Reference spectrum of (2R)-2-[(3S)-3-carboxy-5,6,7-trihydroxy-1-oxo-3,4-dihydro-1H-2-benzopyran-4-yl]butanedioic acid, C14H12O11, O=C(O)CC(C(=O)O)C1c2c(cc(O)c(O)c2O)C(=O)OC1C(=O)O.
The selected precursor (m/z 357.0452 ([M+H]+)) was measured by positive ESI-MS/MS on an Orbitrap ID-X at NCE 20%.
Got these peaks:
{"msms": [[203.034, 13], [247.025, 44], [265.036, 20], [275.020, 59], [293.031, 100], [321.026, 25], [339.036, 28]]}
